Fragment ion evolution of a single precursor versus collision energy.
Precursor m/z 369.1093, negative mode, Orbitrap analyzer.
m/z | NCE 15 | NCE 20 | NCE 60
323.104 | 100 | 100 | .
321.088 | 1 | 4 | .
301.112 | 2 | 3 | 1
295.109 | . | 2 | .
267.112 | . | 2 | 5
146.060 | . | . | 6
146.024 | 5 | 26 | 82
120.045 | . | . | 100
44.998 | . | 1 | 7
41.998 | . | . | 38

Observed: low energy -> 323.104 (C18H15N2O4-) base peak; high energy -> 120.045 (C7H6NO-) base peak.
Question: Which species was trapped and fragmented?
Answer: [M+HCOO]-
Question: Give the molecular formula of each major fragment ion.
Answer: 323.104 C18H15N2O4-; 146.024 C8H4NO2-; 120.045 C7H6NO-; 41.998 CNO-
Question: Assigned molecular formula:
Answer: C18H16N2O4
Question: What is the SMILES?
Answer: O=C1c2ccccc2C(O)N1CCN1C(=O)c2ccccc2C1O
